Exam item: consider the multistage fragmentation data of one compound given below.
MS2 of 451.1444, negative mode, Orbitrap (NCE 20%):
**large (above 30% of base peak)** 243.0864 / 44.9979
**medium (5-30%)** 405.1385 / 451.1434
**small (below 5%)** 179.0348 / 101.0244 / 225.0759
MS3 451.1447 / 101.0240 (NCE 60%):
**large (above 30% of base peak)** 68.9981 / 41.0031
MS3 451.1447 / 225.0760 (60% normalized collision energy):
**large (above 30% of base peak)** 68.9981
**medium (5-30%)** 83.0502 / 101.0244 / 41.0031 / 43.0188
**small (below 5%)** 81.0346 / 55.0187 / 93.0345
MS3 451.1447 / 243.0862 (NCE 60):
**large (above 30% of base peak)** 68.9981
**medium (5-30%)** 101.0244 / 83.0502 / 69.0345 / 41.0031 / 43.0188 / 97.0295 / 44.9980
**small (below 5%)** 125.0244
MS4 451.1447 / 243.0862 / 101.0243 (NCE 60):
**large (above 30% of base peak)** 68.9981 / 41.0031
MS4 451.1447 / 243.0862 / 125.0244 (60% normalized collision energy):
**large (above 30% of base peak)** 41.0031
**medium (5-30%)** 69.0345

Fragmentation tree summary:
C18H27O13-, minus C14H22O10 gives C4H5O3-
C18H27O13-, minus C7H14O8 gives C11H13O5-
C18H27O13-, minus C7H12O7 gives C11H15O6-, minus C7H10O3 gives C4H5O3-
C18H27O13-, minus C7H12O7 gives C11H15O6-, minus C5H10O3 gives C6H5O3-
{"adduct": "[M+HCOO]-", "formula": "C17H26O11", "class": "Lipids and lipid-like molecules > Prenol lipids > Terpene glycosides", "smiles": "COC(=O)C1=COC(OC2OC(CO)C(O)C(O)C2O)C2C1C(O)CC2(C)O", "name": "Shanzhiside methyl ester", "reported_from": "Barleria lupulina, Lamium amplexicaule, Phlomoides rotata, Phlomoides tuberosa and 34 more"}
